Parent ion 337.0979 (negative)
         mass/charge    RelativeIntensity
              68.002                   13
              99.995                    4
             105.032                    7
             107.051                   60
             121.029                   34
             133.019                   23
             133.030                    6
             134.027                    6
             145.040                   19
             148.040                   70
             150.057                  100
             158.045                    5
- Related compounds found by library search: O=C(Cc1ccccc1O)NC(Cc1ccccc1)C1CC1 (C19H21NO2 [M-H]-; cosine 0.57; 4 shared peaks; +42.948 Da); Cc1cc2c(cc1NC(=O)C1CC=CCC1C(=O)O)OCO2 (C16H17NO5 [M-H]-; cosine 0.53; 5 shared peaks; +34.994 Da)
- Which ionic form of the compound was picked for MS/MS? [M-H]-
- Which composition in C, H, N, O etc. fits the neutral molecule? C14H18N4O4S
- Substructure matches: alcohol; methoxy; urea; benzene ring
- Structure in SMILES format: COc1ccc(CN(CCO)C(=O)Nc2nncs2)c(OC)c1
- Which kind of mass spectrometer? Bruker timsTOF Pro 2
- CE: 60 eV
- CCS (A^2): 183.5
